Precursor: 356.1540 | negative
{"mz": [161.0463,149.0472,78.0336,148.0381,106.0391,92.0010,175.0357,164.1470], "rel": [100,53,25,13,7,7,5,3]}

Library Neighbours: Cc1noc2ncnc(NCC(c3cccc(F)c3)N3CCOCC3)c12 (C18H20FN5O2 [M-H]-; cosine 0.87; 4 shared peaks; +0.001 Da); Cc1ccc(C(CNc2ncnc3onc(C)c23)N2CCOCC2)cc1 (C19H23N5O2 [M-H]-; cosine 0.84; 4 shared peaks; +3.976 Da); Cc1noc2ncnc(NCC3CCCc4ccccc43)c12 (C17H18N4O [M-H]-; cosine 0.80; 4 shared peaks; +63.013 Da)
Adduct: [M-H]-
Candidate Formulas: C10H27N7O3S2 (-1.1 ppm), C15H29F2NO2S2 (+1.4 ppm), C18H20FN5O2 (+3.3 ppm), C10H21F6N5O2 (+3.7 ppm), C14H23N5O6 (-10.0 ppm); 52 CHNOPSFCl formulas within 10 ppm
Formula: C18H20FN5O2
Smiles: Cc1noc2ncnc(NCC(c3ccc(F)cc3)N3CCOCC3)c12
Instrument: Bruker timsTOF Pro 2
Collision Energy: 40 eV
Ccs: 191.8
